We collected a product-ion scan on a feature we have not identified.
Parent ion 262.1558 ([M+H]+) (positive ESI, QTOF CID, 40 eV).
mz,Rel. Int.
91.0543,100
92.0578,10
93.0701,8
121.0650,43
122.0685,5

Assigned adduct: [M+H]+. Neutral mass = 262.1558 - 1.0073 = 261.1485 Da.
9 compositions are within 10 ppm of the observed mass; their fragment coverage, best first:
C14H19N3O2 +3.1 ppm, 97%
C7H16FN9O +9.0 ppm, 97%
C7H19N9S +0.4 ppm, 91%
C9H20ClN7 +6.3 ppm, 31%
C11H20FN3O3 -1.3 ppm, 14%
Fragment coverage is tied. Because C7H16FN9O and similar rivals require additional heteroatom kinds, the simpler C14H19N3O2 is chosen (+3.1 ppm; RDBE 7).
Here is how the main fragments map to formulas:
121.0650 C8H9O+, loss of C6H11N3O
93.0701 C7H9+, loss of C7H11N3O2
91.0543 C7H7+, loss of C7H13N3O2; benzyl/tropylium
Bond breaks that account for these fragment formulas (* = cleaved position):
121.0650 *Cc1ccccc1OC
93.0701 *Cc1ccccc1*
91.0543 *Cc1ccccc1*
The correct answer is [(2-methoxyphenyl)methyl](methyl)[1-(3-methyl-1,2,4-oxadiazol-5-yl)ethyl]amine, C14H19N3O2, SMILES COc1ccccc1CN(C)C(C)c1nc(C)no1.
